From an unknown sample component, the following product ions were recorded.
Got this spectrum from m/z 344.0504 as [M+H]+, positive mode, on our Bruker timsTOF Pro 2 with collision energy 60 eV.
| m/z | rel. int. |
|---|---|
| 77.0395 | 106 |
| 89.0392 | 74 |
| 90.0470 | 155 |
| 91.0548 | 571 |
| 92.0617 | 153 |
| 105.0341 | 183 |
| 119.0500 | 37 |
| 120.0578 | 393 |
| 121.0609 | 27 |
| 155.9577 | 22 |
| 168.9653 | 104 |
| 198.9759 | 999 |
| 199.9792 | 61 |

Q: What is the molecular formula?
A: C14H18BrNO4
Q: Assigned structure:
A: C(c1ccc(OC)cc1Br)N1CC(O)CC1C(=O)OC
Q: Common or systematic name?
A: methyl (2S,4R)-1-[(2-bromo-4-methoxyphenyl)methyl]-4-hydroxypyrrolidine-2-carboxylate
